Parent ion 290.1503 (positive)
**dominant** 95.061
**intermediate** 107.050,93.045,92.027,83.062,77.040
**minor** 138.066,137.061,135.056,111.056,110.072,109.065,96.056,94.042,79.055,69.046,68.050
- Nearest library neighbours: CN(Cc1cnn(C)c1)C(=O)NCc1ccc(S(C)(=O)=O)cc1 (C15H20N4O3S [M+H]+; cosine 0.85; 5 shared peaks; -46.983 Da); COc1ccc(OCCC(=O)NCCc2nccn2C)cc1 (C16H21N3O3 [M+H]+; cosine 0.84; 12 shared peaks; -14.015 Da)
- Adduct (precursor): [M+H]+
- Which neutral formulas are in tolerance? C15H19N3O3 (+1.3 ppm), C12H23ClF3NO (+3.4 ppm), C11H23F3NO2P (+4.1 ppm), C10H20ClN7O (+4.3 ppm), C9H20N7O2P (+4.9 ppm); 19 CHNOPSFCl formulas within 10 ppm
- What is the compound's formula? C15H19N3O3
- Give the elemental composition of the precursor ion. C15H20N3O3+
- Motif-indicating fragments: 77.040 = phenyl
- Functional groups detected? amide; methoxy; benzene ring; pyrazole
- What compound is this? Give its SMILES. COc1ccc(OCCC(=O)NCc2c[nH]nc2C)cc1
- What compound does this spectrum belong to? 3-(4-methoxyphenoxy)-N-[(3-methyl-1H-pyrazol-4-yl)methyl]propanamide
- Instrument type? Bruker timsTOF Pro 2
- CE: 60 eV
- Collision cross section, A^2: 160.7
